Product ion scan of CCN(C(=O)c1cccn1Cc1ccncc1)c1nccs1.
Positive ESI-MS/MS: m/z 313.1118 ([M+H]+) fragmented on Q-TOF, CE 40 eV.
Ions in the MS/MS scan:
strong (>30%): 185.0714 [C11H9N2O+]
medium (5-30%): 92.0506 [C6H6N+] 130.0661 156.0692 [C10H8N2+] 157.0766 [C10H9N2+] 184.0644 [C11H8N2O+]
weak (<5%): 158.0609
